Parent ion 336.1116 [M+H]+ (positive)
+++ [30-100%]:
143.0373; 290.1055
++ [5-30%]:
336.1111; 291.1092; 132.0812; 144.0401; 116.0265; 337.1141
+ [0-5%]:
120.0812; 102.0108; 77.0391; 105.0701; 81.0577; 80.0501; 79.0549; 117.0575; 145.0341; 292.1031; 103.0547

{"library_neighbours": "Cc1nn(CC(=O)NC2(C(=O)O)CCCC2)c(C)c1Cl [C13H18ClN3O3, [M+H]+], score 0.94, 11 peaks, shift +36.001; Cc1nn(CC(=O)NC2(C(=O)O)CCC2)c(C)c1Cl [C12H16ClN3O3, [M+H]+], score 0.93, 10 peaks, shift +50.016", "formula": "C16H18ClN3O3", "diagnostic_ions": "120.0812 = phenylalanine immonium; 77.0391 = phenyl", "smiles": "Cc1nn(CC(=O)NC(Cc2ccccc2)C(=O)O)c(C)c1Cl", "instrument": "Bruker timsTOF Pro 2", "collision_energy": "20/40/60 eV combined", "ccs": "176.9"}
